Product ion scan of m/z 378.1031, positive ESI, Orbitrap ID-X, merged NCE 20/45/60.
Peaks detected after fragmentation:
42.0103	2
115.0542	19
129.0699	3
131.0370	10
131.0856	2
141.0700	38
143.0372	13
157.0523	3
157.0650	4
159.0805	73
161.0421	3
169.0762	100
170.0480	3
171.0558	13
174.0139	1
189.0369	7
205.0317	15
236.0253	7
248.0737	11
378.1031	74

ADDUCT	[M+H]+
FORMULA	C18H20ClN3O2S
SMILES	Cc1ccc2cc(S(=O)(=O)NCCn3nc(C)c(Cl)c3C)ccc2c1
